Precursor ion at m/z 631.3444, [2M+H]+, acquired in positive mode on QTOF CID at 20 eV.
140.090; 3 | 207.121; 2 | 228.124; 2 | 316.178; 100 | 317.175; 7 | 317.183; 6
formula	C16H21N5O2
fragments	316.178 C16H22N5O2+
smiles	CC(C)(C(=O)O)C(NCc1nnnn1C1CC1)c1ccccc1
